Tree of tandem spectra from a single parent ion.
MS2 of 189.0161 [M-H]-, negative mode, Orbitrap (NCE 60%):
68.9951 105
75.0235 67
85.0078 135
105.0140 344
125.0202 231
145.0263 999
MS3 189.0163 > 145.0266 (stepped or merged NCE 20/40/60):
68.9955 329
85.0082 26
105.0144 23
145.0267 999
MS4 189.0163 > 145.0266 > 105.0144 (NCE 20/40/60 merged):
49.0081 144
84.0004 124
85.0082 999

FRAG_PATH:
C8H4F3O2- -(CO2)-> C7H4F3- -(F2H2)-> C7H2F-
Molecular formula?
C8H5F3O2
Structure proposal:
O=C(O)c1cccc(C(F)(F)F)c1
So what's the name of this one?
3-(Trifluoromethyl)benzoic acid
